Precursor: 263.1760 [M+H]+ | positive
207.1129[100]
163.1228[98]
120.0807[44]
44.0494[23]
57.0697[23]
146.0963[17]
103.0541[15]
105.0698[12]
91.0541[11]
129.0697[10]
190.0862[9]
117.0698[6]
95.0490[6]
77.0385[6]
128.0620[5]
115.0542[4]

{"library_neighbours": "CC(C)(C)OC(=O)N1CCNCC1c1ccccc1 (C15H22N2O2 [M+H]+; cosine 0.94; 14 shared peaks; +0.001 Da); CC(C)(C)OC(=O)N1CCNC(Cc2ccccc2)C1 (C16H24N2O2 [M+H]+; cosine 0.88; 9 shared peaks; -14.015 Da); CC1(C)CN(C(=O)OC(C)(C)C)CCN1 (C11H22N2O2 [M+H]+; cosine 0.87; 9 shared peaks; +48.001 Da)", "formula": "C15H22N2O2", "fragments": "207.1129 C11H15N2O2+, 163.1228 C10H15N2+, 146.0963 C10H12N+, 120.0807 C8H10N+, 105.0698 C8H9+, 103.0541 C8H7+, 57.0697 C4H9+, 44.0494 C2H6N+", "smiles": "CC(C)(C)OC(=O)N1CCNC(c2ccccc2)C1", "instrument": "Orbitrap ID-X, MSn scans merged into one pseudo-MS2", "collision_energy": "stepped or merged NCE 15/20/40/60"}
